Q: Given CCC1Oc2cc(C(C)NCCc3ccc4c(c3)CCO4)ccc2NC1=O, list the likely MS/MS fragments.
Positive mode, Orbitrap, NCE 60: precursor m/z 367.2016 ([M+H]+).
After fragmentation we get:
S (above 30% of base peak): 69.0334 [C4H5O+] 136.0757 [C8H10NO+] | M (5-30%): 91.0542 [C7H7+] 119.0491 [C8H7O+] 147.0805 [C10H11O+] 162.0550 [C9H8NO2+] 204.1020 [C12H14NO2+] | W (below 5%): 41.0387 [C3H5+] 134.0600 [C8H8NO+] 176.1071 [C11H14NO+] 186.0914 [C12H12NO+]
